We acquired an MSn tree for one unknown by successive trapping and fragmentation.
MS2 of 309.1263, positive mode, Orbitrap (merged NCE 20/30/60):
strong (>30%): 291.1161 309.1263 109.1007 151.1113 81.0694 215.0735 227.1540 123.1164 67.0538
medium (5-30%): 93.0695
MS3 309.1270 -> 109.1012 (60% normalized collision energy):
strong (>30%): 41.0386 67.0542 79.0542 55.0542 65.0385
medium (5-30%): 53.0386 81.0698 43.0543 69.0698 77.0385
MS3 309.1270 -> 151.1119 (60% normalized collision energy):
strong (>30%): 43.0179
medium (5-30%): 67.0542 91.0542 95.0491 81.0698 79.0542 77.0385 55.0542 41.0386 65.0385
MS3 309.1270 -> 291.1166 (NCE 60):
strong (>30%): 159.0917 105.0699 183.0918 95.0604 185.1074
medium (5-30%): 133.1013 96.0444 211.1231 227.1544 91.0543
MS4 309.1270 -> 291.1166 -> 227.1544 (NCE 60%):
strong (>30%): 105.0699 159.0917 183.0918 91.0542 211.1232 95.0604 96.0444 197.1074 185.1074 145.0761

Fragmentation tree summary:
C15H21N2O3S+ -(C7H8N2O3S)-> C8H13+
C15H21N2O3S+ -(C5H6N2O2S)-> C10H15O+
C15H21N2O3S+ -(H2O)-> C15H19N2O2S+
adduct: [M+H]+
formula: C15H20N2O3S
smiles: CC1(C)C2CCC1(CS(=O)(=O)Nc1ccccn1)C(=O)C2
